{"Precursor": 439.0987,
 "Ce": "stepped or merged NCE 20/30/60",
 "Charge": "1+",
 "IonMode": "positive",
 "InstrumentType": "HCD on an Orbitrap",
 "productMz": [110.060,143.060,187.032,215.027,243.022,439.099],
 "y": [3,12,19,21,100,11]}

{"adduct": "[M+H]+", "neutral_mass": "438.0917", "precursor_ion": "C22H20ClN4O2S+", "fragments": "243.022 C12H7N2O2S+, 215.027 C11H7N2OS+, 187.032 C10H7N2S+", "formula": "C22H19ClN4O2S", "rdbe": "15", "groups": "amide, aniline nitrogen, benzene ring, pyridine, piperazine, thiophene, pyrimidine", "smiles": "Cc1ccc2nc3sc(C(=O)N4CCN(c5cccc(Cl)c5)CC4)cc3c(=O)n2c1"}
